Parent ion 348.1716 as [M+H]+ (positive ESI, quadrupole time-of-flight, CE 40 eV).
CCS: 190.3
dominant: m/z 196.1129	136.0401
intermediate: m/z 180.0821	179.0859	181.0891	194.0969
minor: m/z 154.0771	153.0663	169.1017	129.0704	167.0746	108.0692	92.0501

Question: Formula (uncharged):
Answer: C21H21N3O2
Question: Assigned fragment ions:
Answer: 196.1129 C14H14N+, 194.0969 C14H12N+, 181.0891 C13H11N+, 180.0821 C13H10N+, 179.0859 C14H11+, 153.0663 C7H9N2O2+, 136.0401 C7H6NO2+
Question: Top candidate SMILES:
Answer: Cc1ccc(CC(NC(=O)c2c[nH]c(C)cc2=O)c2cccnc2)cc1
Question: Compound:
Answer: 6-methyl-N-[2-(4-methylphenyl)-1-(pyridin-3-yl)ethyl]-4-oxo-1,4-dihydropyridine-3-carboxamide
